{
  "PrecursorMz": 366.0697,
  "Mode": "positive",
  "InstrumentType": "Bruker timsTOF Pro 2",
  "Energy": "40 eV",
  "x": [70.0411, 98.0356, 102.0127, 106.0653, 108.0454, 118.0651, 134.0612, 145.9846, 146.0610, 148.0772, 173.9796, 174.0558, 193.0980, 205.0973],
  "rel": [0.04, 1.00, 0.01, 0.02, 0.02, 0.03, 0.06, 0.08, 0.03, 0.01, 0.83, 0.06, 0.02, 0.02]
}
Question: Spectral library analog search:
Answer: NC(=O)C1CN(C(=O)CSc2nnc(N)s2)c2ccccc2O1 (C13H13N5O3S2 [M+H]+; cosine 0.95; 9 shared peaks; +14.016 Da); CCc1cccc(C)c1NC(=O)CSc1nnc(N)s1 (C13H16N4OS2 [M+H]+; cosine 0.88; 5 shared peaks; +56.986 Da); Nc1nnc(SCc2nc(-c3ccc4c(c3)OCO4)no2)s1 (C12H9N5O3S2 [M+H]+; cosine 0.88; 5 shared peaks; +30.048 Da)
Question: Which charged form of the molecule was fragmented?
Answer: [M+H]+
Question: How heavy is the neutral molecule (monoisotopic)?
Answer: 365.0616
Question: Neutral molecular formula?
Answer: C14H15N5O3S2
Question: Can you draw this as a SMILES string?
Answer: CNC(=O)C1CN(C(=O)CSc2nnc(N)s2)c2ccccc2O1
